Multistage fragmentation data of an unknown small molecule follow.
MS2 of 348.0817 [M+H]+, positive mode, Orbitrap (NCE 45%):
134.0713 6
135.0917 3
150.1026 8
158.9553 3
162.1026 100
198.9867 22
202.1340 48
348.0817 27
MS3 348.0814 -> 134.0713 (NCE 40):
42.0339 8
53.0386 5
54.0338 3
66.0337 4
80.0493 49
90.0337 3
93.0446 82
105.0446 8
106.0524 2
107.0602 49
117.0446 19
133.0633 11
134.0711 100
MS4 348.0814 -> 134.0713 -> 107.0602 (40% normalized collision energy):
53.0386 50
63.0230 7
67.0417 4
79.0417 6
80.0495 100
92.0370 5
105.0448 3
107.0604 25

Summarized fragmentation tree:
C15H19BrN5+ -(C8H11BrN2)-> C7H8N3+ -(CHN)-> C6H7N2+
formula: C15H18BrN5
smiles: Brc1cnn(CC2CN(c3ncnc4c3CCCC4)C2)c1
